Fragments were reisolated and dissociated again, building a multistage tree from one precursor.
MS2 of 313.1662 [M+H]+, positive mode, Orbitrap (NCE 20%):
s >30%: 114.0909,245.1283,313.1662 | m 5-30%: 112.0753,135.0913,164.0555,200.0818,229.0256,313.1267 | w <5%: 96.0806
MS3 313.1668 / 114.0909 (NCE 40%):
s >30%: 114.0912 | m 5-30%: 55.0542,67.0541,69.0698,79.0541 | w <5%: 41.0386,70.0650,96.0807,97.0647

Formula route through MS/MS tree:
C17H21N4O2+, minus C11H9N3O gives C6H12NO+
Elemental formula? C17H20N4O2. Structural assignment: O=C(Nc1cccc(Cn2cccn2)c1)N1C2CCC1COC2.
